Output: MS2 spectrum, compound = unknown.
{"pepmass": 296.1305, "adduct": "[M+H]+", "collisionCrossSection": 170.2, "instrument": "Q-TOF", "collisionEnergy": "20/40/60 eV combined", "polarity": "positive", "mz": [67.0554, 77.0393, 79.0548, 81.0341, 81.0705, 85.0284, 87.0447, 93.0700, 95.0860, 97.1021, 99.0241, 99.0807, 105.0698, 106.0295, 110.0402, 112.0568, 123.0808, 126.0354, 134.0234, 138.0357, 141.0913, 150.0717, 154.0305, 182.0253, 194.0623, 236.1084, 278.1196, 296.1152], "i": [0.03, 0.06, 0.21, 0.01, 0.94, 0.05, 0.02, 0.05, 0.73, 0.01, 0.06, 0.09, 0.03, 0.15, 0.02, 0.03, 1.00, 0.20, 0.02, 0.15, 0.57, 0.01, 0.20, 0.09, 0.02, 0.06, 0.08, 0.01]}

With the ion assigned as [M+H]+, the free molecule has mass 296.1305 - 1.0073 = 295.1232.
formula_candidates=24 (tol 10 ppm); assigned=C15H18FNO4; error=+4.2 ppm; rdbe=7
Can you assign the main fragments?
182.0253 C8H5FNO3+, loss of C7H14O
154.0305 C7H5FNO2+, loss of C8H14O2
141.0913 C8H13O2+, loss of C7H6FNO2
138.0357 C7H5FNO+, loss of C8H14O3
126.0354 C6H5FNO+, loss of C9H14O3
123.0808 C8H11O+, loss of C7H8FNO3
95.0860 C7H11+, loss of C8H8FNO4
81.0705 C6H9+, loss of C9H10FNO4
79.0548 C6H7+, loss of C9H12FNO4
Compound: CC1CCC(CCC(=O)Nc2ccc(C(=O)O)cc2F)O1; Formula: C15H18FNO4
